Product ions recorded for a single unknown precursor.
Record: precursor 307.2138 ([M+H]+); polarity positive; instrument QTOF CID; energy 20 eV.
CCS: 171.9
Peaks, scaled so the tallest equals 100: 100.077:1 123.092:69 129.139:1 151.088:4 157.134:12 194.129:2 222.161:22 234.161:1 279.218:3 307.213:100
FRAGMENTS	222.161 C12H20N3O+; 157.134 C8H17N2O+; 151.088 C8H11N2O+; 123.092 C7H11N2+
FORMULA	C16H26N4O2
SMILES	CCC1C(=O)N(CC)CCN1C(=O)C(C)c1c(C)n[nH]c1C
NAME	4-[2-(3,5-dimethyl-1H-pyrazol-4-yl)propanoyl]-1,3-diethylpiperazin-2-one
